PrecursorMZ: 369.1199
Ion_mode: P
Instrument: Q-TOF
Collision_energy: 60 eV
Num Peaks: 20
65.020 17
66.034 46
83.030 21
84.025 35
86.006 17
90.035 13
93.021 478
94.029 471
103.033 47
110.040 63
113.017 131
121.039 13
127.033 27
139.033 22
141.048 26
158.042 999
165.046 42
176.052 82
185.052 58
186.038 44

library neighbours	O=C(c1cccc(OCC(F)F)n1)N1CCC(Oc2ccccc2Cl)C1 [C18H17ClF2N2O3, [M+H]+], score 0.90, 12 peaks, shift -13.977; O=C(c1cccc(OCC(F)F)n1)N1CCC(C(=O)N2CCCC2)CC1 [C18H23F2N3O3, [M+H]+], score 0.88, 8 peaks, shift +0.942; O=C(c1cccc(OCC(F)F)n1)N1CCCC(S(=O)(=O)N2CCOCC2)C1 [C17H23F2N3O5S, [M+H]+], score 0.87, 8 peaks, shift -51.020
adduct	[M+H]+
candidate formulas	C16H18F2N4O2S (+2.1 ppm), C17H17N6O2P (-6.6 ppm), C14H17F5N4S (+8.7 ppm); 126 CHNOPSFCl formulas within 10 ppm
formula	C16H18F2N4O2S
fragments	185.052 C8H7F2N2O+; 165.046 C8H6FN2O+; 158.042 C7H6F2NO+; 113.017 C4H5N2S+; 110.040 C6H5FN+; 94.029 C5H4NO+
smiles	O=C(c1cccc(OCC(F)F)n1)N1CCCN(c2nccs2)CC1
